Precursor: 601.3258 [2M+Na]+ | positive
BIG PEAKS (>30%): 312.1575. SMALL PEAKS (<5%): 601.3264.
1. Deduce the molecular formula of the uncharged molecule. C17H23NO3
2. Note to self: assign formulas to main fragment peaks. 312.1575 C17H23NNaO3+
3. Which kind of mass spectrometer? Bruker timsTOF Pro 2
4. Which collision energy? 20 eV
5. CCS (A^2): 247.0
